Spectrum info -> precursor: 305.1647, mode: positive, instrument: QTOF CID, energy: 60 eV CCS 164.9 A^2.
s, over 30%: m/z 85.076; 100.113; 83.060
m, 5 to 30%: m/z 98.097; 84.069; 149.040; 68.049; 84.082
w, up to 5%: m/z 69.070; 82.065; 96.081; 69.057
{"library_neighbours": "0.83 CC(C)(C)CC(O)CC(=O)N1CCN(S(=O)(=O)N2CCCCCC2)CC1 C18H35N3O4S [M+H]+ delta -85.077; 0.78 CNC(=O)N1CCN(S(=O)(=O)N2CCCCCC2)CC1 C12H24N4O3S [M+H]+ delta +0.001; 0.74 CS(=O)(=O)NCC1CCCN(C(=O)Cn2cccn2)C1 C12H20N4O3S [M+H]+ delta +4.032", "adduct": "[M+H]+", "formula": "C12H24N4O3S", "fragments": "100.113 C6H14N+, 98.097 C6H12N+, 85.076 C4H9N2+, 84.069 C4H8N2+, 83.060 C4H7N2+", "diagnostic_ions": "84.082 = tetrahydropyridinium (piperidine type)", "smiles": "CC1CCN(S(=O)(=O)N2CCN(C(=O)NC)CC2)CC1"}
